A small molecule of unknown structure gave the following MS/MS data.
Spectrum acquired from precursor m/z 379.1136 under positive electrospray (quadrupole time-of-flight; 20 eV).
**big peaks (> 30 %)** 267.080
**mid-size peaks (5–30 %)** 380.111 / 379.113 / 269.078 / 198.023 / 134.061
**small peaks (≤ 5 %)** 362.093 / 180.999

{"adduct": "[M+H]+", "fragments": "267.080 C12H15N2O3S+", "formula": "C18H19FN2O4S", "rdbe": "10", "smiles": "Cc1cc(C(N)=O)cc(S(=O)(=O)N2CCC(Oc3ccccc3F)C2)c1", "name": "3-{[3-(2-fluorophenoxy)pyrrolidin-1-yl]sulfonyl}-5-methylbenzamide"}
